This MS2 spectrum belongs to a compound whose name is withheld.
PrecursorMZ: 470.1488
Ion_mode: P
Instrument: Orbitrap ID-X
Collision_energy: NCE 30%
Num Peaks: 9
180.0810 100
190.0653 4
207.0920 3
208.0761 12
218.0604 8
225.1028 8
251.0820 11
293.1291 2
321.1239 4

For [M+H]+ the neutral molecule weighs 470.1488 - 1.0073 = 469.1415.
Mass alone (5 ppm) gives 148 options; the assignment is C22H20F5N3O3, error -2.0 ppm, RDBE 12.
Key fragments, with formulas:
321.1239 C19H17N2O3+, loss of C3H4F5N
251.0820 C15H11N2O2+, loss of C7H10F5NO
218.0604 C15H8NO+, loss of C7H13F5N2O2
208.0761 C14H10NO+, loss of C8H11F5N2O2
207.0920 C14H11N2+, loss of C8H10F5NO3
190.0653 C14H8N+, loss of C8H13F5N2O3
180.0810 C13H10N+, loss of C9H11F5N2O3
Substructure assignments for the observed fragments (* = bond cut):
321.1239 *C(=O)C(C)(C)C(=O)NC1C(=O)Nc2ccccc2-c2ccccc21
251.0820 *C(=O)NC1C(=O)Nc2ccccc2-c2ccccc21
208.0761 *C1C(=O)Nc2ccccc2-c2ccccc21
The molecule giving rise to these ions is N1C(=O)C(NC(=O)C(C)(C)C(=O)NCC(F)(F)C(F)(F)F)c2ccccc2-c2ccccc21 (C22H20F5N3O3).
What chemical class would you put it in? Dibenzazepines
